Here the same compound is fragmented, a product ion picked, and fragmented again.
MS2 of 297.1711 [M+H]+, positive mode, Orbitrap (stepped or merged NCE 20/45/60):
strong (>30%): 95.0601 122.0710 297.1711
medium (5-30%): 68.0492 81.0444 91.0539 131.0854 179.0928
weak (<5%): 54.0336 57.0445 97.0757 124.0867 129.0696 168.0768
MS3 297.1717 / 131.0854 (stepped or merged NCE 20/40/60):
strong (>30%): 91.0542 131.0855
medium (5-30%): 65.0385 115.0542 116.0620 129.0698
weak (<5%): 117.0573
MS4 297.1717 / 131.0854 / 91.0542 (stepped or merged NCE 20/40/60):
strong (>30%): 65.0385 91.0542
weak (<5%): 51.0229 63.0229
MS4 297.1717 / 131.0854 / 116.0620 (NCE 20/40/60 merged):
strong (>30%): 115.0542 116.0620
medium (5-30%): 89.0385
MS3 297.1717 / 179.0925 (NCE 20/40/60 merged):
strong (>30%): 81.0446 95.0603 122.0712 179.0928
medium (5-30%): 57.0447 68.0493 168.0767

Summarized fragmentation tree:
C17H21N4O+, minus C7H10N4O gives C10H11+, minus C3H4 gives C7H7+
C17H21N4O+, minus C7H10N4O gives C10H11+, minus CH3 gives C9H8+
C17H21N4O+, minus C9H10 gives C8H11N4O+
{"formula": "C17H20N4O", "smiles": "C1(c2ccccc2)CCN(C(=O)c2cc(C)nc(NC)n2)C1"}
